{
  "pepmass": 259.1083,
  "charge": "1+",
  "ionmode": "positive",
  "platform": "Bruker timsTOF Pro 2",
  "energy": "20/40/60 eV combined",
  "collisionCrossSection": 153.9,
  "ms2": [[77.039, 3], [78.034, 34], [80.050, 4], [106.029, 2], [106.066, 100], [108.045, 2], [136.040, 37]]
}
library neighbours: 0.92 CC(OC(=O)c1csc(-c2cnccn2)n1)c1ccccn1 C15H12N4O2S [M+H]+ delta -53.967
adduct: [M+H]+
candidate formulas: C14H14N2O3 (+2.3 ppm), C12H16F2N2S (+3.1 ppm), C11H18ClF3O (+4.6 ppm), C8H15N6O2P (+6.3 ppm), C9H20F2N2S2 (-10.0 ppm); 25 CHNOPSFCl formulas within 10 ppm
formula: C14H14N2O3
fragments: 136.040 C7H6NO2+, 106.066 C7H8N+, 80.050 C5H6N+, 78.034 C5H4N+
rdbe: 9
smiles: COc1ncccc1C(=O)OC(C)c1ccccn1
